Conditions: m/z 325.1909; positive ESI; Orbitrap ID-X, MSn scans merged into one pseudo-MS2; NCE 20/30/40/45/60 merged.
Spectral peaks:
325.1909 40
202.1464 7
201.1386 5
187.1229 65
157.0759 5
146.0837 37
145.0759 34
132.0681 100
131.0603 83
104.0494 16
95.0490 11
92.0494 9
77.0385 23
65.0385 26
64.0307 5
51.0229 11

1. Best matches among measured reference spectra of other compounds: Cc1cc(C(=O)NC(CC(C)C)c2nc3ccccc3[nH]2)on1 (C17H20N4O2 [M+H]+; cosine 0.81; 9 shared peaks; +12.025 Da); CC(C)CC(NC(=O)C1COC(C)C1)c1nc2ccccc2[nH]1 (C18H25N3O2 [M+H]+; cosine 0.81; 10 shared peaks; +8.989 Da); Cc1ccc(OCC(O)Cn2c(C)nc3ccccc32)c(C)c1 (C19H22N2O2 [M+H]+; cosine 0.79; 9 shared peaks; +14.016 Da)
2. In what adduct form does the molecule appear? [M+H]+
3. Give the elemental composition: C20H24N2O2
4. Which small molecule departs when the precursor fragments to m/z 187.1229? C8H10O2
5. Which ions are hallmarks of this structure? 77.0385 = phenyl
6. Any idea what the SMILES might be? CCC(C)Cn1c(COc2ccc(OC)cc2)nc2ccccc21
